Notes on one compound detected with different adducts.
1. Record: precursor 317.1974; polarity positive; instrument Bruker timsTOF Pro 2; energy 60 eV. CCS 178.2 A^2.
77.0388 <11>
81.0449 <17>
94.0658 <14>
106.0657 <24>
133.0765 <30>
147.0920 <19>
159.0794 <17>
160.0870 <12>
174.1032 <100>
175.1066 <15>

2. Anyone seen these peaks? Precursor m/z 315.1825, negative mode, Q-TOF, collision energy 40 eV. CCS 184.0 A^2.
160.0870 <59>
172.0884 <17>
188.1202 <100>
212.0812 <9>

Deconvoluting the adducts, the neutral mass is 316.1901 from 317.1974 as [M+H]+, 316.1898 from 315.1825 as [M-H]-.
{"formula": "C17H24N4O2", "fragments": "from the [M-H]- precursor, 212.0812 C12H10N3O-, 188.1202 C11H14N3-, 172.0884 C10H10N3-, 160.0870 C9H10N3-", "smiles": "Cc1cc2nc(C)c(CCC(=O)NCC(O)C3CC3)c(C)n2n1"}
